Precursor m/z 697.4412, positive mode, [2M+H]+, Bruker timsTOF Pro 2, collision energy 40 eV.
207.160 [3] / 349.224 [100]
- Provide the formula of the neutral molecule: C18H28N4O3
- Can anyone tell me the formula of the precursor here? C36H57N8O6+
- Compound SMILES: O=C(C(O)C1CCOCC1)N1CCC(c2nnc3n2CCCC3)CC1
